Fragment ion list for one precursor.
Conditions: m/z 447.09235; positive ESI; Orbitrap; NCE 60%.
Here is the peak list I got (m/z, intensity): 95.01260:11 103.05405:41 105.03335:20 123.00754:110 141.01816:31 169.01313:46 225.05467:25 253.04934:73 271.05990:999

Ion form [M+H]+; neutral M computed as 447.09235 - 1.0073 = 446.0851.
5 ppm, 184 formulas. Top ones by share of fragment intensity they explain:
C17H14F4N4O6 +0.3 ppm, 100%
C16H15N8O6P -0.3 ppm, 100%
C21H18O11 +0.4 ppm, 100%
C17H15ClN8O5 -0.7 ppm, 100%
Equal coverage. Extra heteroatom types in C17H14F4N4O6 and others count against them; C21H18O11 stands (+0.4 ppm, RDBE 13).
MS2 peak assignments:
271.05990 C15H11O5+, loss of an anhydro-hexuronic acid (C6H8O6)
253.04934 C15H9O4+, loss of C6H10O7
141.01816 C6H5O4+, loss of C15H14O7
123.00754 C6H3O3+, loss of C15H16O8
What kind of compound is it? Flavonoids / Flavonoid glycosides
Everything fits Baicalin, C21H18O11, SMILES O=C(O)C1OC(Oc2cc3oc(-c4ccccc4)cc(=O)c3c(O)c2O)C(O)C(O)C1O.
